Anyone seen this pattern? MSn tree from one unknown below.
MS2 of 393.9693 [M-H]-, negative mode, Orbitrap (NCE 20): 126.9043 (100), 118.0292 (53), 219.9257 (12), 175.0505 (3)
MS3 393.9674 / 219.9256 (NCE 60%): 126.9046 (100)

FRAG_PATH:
C14H9IN3O3-, minus C9H6N2O2 gives C5H3INO-
FORMULA: C14H10IN3O3
SMILES: N#Cc1ccccc1OCC(=O)NN=Cc1ccc(I)o1
